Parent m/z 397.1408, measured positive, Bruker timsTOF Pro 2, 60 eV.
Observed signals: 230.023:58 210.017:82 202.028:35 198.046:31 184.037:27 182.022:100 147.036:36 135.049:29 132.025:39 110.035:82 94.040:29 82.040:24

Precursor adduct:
[M+H]+
Elemental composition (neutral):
C17H16F4N6O
In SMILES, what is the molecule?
CC(C)(C)n1cc(NC(=O)c2nnn(-c3ccc(F)cc3)c2C(F)(F)F)cn1
